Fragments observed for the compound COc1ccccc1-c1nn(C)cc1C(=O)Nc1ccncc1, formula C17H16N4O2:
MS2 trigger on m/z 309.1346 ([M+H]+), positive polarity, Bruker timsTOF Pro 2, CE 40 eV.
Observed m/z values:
118.0655 5
146.0605 9
159.0920 5 C10H11N2+
160.0788 6
170.0604 3 C11H8NO+
172.0636 4 C10H8N2O+
187.0873 21 C11H11N2O+
200.0586 100 C11H8N2O2+
215.0821 51 C12H11N2O2+
Collision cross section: 174.0
